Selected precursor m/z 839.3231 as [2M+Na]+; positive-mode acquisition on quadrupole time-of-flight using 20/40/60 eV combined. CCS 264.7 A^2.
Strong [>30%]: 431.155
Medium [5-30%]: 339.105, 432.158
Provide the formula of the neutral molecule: C21H23F3N2O3.
